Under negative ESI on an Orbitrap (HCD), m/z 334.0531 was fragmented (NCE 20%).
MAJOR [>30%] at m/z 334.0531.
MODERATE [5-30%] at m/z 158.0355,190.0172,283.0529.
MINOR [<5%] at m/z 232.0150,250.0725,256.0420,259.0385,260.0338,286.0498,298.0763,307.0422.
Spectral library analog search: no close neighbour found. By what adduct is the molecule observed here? [M-H]-. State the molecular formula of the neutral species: C14H14ClN5OS. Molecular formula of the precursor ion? C14H13ClN5OS-. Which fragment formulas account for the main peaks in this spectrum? 298.0763 C14H12N5OS-, 286.0498 C13H9ClN5O-, 283.0529 C13H9N5OS-, 260.0338 C11H7ClN5O-. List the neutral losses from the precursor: ClH (hydrogen chloride) to 298.0763; CH4S (methanethiol) to 286.0498. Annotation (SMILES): c1cccc2[nH]c(-n3ncc(NCCSC)c(Cl)c3=O)nc12.
